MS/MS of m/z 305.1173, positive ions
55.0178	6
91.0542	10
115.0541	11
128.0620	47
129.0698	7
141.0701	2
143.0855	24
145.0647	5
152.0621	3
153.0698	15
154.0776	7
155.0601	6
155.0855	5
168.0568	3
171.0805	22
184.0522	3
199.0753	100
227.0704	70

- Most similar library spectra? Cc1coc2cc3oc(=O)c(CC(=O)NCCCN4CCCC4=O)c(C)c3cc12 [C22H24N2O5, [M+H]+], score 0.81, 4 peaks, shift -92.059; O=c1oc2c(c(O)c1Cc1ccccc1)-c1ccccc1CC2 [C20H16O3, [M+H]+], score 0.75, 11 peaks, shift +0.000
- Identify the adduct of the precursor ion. [M+H]+
- Formulas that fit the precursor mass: C20H16O3 (+0.3 ppm), C7H19Cl2FN8 (+2.1 ppm), C8H16F4N6S (+2.3 ppm), C10H22FO7P (+4.3 ppm), C9H19ClF2N4O3 (-4.4 ppm); 25 CHNOPSFCl formulas within 5 ppm
- State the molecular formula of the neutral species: C20H16O3
- For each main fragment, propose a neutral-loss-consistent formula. 227.0704 C14H11O3+, 199.0753 C13H11O2+, 171.0805 C12H11O+
- Any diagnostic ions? 91.0542 = benzyl/tropylium
- To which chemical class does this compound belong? Phenylpropanoids and polyketides / Coumarins and derivatives
- Connectivity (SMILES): c1ccccc1Cc1c(C)c2cc3c(C)coc3cc2oc1=O
- Common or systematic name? 6-benzyl-3,5-dimethyl-7H-furo[3,2-g]chromen-7-one
- Which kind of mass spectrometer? Orbitrap ID-X
- Collision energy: NCE 60%
